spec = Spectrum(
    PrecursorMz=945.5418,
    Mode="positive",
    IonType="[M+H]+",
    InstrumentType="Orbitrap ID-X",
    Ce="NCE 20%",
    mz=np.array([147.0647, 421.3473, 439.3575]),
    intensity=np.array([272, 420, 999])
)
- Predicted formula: C48H80O18
- Interpreted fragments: 439.3575 C30H47O2+; 421.3473 C30H45O+; 147.0647 C6H11O4+
- From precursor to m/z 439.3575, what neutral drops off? C18H34O16
- Structure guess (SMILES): CC1OC(OC2C(COC3OC(CO)C(O)C(O)C3O)OC(OC3CCC4(C)C(CCC5(C)C4CC=C4C6CC(C)(C)CCC6(CO)C(O)CC45C)C3(C)CO)C(O)C2O)C(O)C(O)C1O
- Which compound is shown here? Nepasaikosaponin k
